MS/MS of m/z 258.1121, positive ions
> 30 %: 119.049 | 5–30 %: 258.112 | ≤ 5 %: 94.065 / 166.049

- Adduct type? [M+H]+
- Formula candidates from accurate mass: C15H15NO3 (-1.4 ppm), C6H17FN5O3P (-1.9 ppm), C10H16ClN5O (+1.9 ppm), C9H16N5O2P (+2.6 ppm); 11 CHNOPSFCl formulas within 5 ppm
- Molecular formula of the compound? C15H15NO3
- Assign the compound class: Organooxygen compounds / Carbonyl compounds
- Moieties: carboxylic acid; ketone; benzene ring
- Compound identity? tolmetin
- In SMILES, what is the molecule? Cc1ccc(C(=O)c2ccc(CC(=O)O)n2C)cc1
- MS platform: Orbitrap ID-X
- CE: NCE 20
